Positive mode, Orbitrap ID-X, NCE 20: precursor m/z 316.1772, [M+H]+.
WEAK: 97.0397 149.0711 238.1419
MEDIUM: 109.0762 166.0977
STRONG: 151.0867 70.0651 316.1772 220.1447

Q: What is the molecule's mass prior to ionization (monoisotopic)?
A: 315.1695
Q: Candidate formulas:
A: C16H21N5O2 (+1.3 ppm), C13H22FN5O3 (-2.4 ppm), C11H22ClN9 (+4.0 ppm), C15H26ClN3O2 (-4.5 ppm); 11 CHNOPSFCl formulas within 5 ppm
Q: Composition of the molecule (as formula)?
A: C16H21N5O2
Q: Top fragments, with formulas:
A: 220.1447 C12H18N3O+; 151.0867 C8H11N2O+; 70.0651 C4H8N+
Q: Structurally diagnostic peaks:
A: 70.0651 = pyrrolinium (proline/pyrrolidine immonium)
Q: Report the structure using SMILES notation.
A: Cc1n[nH]c(C)c1CCC(=O)N1CCC(Oc2cccnn2)C1
